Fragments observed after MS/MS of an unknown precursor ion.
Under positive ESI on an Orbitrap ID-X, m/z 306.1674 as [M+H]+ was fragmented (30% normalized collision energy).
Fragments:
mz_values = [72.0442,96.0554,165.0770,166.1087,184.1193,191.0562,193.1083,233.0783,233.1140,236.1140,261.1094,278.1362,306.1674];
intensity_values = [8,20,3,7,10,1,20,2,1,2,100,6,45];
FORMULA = C13H19N7O2
SMILES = n1c(Oc2ccc(OCC)nn2)nc(N(C)C)nc1N(C)C
